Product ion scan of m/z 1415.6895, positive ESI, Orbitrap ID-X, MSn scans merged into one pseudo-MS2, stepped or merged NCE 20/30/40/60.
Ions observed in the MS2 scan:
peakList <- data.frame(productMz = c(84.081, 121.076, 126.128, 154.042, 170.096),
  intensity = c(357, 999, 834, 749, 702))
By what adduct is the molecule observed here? [M+H]+
Deduce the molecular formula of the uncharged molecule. C72H95ClN14O14
Assign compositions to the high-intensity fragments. 121.076 C7H9N2+; 84.081 C5H10N+
Molecule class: Amino acids, peptides, and analogues
Key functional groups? amide; phenol; alcohol; secondary amine; benzene ring; pyridine; pyrrolidine
Molecule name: Abarelix
Enter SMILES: CC(=O)NC(Cc1ccc2ccccc2c1)C(=O)NC(Cc1ccc(Cl)cc1)C(=O)NC(Cc1cccnc1)C(=O)NC(CO)C(=O)N(C)C(Cc1ccc(O)cc1)C(=O)NC(CC(N)=O)C(=O)NC(CC(C)C)C(=O)NC(CCCCNC(C)C)C(=O)N1CCCC1C(=O)NC(C)C(N)=O
